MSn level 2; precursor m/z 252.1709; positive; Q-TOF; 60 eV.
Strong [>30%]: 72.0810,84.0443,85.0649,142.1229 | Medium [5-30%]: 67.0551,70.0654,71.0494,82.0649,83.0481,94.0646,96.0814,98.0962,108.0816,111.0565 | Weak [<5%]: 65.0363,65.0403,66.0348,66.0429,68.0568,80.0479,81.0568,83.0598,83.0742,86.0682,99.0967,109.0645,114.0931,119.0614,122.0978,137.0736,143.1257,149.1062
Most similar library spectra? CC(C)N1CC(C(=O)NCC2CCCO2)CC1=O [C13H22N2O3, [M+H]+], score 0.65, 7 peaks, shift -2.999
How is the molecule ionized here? [M+H]+
Candidate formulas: C13H21N3O2 (+1.0 ppm), C8H22ClN7 (+4.4 ppm), C11H26NO3P (-5.6 ppm), C12H26ClNO2 (-6.3 ppm); 5 CHNOPSFCl formulas within 10 ppm
Identify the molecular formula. C13H21N3O2
Which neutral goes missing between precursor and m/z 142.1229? C5H6N2O
What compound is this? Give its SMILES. Cc1cc(O)nc(C(C)N(C)CC2CCCO2)n1
